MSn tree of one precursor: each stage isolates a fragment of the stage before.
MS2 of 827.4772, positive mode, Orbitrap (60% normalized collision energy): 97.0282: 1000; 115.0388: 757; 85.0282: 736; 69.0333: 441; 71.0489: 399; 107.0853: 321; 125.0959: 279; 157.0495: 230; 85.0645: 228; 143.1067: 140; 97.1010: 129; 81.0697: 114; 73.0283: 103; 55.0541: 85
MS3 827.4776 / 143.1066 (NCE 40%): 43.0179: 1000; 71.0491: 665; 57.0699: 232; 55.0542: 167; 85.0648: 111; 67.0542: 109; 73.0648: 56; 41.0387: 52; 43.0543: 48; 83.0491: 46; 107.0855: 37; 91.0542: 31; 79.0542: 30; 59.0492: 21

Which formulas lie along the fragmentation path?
C43H71O15+, minus C35H56O13 gives C8H15O2+
Question: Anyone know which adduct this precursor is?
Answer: [M+H]+
Question: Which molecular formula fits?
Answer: C43H70O15
Question: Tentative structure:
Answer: C1(OC2OC(CO)C(O)C(O)C2O)CC2C3(C)CC(O)C(C4(C)CCC(C(C)(C)O)O4)C3(C)CCC23CC32CCC(OC3OCC(O)C(O)C3OC(C)=O)C(C)(C)C12
Question: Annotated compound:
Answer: Astragaloside II
